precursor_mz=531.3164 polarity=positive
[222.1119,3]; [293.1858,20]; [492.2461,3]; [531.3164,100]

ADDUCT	[M+H]+
CANDIDATE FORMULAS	C18H40F2N10O6 (-1.7 ppm), C28H42N4O6 (-2.5 ppm), C24H38F4N8O (-2.5 ppm), C25H52Cl2N2O3S (+2.9 ppm); 89 CHNOPSFCl formulas within 5 ppm
FORMULA	C28H42N4O6
GROUPS	amide, phenol, primary amine, secondary amine, benzene ring
NAME	Kukoamine B
SMILES	Oc1ccc(CCC(=O)NCCCNCCCCN(CCCN)C(=O)CCc2ccc(O)c(O)c2)cc1O
INSTRUMENT	Orbitrap ID-X
COLLISION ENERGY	NCE 20%
